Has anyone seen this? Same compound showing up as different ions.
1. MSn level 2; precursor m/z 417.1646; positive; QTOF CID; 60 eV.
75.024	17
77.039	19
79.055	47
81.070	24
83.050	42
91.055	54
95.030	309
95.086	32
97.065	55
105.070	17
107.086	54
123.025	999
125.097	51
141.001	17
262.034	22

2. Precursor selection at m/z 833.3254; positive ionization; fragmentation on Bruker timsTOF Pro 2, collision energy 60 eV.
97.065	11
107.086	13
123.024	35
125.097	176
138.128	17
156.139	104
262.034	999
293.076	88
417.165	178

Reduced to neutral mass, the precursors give 416.1573 from 417.1646 as [M+H]+, 416.1591 from 833.3254 as [2M+H]+.
Formula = C22H25FN2O3S
Fragments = from the [2M+H]+ precursor, 262.034 C13H9FNO2S+; 156.139 C9H18NO+; 125.097 C8H13O+; 123.024 C7H4FO+
Smiles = Cc1cc(NC(=O)c2cccc(F)c2)sc1C(=O)N(C)C1C2CCOC2C1(C)C
Name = N-{7,7-dimethyl-2-oxabicyclo[3.2.0]heptan-6-yl}-5-(3-fluorobenzamido)-N,3-dimethylthiophene-2-carboxamide
